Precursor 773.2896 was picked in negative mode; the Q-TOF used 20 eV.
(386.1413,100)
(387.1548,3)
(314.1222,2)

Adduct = [2M-H]-
Neutral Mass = 387.1482
Formula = C21H22FNO5
Fragments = 386.1413 C21H21FNO5-
